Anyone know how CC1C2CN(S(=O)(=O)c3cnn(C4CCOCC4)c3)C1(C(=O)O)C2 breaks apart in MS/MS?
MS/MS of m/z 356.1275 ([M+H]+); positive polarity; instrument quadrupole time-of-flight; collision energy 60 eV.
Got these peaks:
mz:79.0543 ab:0.23 <C6H7+> / mz:80.0494 ab:0.42 <C5H6N+> / mz:81.0452 ab:0.23 <C4H5N2+> / mz:83.0492 ab:0.21 <C5H7O+> / mz:94.0658 ab:0.65 <C6H8N+> / mz:96.0815 ab:0.68 <C6H10N+> / mz:114.9970 ab:0.71 <C3H3N2OS+> / mz:130.9921 ab:1.00 <C3H3N2O2S+>
CCS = 180.6
